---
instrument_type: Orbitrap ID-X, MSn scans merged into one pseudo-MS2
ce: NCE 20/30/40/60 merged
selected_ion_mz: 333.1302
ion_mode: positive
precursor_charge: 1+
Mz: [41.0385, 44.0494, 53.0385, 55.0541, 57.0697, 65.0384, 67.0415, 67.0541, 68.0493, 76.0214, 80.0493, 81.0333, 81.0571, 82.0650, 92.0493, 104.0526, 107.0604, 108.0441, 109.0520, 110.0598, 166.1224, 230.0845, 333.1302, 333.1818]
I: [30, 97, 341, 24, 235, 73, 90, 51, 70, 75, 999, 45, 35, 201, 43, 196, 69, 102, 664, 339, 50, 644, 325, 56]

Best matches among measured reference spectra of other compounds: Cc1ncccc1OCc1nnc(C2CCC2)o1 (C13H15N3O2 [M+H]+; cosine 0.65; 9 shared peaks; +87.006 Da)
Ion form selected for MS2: [M+H]+
Top-ranked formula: C14H24N2O3S2
Substructure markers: 57.0697 = butyl cation
Can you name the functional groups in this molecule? tertiary amine; sulfonamide; thioether; furan
Translate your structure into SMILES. CC(C)CS(=O)(=O)NCC(c1ccoc1)N1CCSCC1
